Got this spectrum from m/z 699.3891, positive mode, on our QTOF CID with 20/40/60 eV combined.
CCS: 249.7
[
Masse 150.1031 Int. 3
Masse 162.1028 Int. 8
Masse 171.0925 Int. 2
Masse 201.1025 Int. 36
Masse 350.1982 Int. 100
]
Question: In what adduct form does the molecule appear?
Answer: [2M+H]+
Question: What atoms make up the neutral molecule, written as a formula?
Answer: C20H23N5O
Question: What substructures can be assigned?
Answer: tertiary amine, nitrile, benzene ring, morpholine
Question: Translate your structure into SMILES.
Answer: N#Cc1cccc(C2CN(Cc3nnc(C4CC4)n3C3CC3)CCO2)c1
